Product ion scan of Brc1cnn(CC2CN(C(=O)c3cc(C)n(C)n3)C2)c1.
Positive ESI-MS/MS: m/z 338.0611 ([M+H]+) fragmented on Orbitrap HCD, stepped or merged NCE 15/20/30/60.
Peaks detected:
119.0603: 2.2%; 122.0712: 3.3%; 123.0552: 52.8%; 141.0657: 29.0%; 146.9551: 3.0%; 152.0817: 3.1%; 158.9551: 9.1%; 192.1131: 24.7%; 198.9865: 5.0%; 216.9972: 14.7%; 338.0611: 100.0%
